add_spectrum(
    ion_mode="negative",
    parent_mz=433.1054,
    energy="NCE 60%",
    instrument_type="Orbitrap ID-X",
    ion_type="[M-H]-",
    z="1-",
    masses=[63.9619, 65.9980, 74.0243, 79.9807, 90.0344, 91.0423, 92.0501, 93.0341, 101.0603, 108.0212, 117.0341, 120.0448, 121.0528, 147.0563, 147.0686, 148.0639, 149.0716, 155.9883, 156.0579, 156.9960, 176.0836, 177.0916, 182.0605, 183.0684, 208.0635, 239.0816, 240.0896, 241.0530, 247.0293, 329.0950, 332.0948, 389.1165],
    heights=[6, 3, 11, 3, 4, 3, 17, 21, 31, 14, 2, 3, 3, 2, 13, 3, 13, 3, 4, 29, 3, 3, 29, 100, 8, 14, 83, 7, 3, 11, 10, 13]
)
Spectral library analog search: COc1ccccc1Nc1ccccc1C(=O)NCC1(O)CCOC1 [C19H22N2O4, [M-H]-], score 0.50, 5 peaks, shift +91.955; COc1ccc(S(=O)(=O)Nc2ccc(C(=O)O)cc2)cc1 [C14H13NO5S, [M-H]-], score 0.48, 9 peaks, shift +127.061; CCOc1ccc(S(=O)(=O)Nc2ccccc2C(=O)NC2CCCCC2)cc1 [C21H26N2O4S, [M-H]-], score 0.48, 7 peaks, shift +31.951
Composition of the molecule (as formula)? C20H22N2O7S
Top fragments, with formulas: 156.9960 C6H5O3S-, 101.0603 C5H9O2-, 93.0341 C6H5O-
Assigned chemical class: Benzene and substituted derivatives / Benzoic acids and derivatives
What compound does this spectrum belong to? Sivelestat
SMILES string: CC(C)(C)C(=O)Oc1ccc(S(=O)(=O)Nc2ccccc2C(=O)NCC(=O)O)cc1
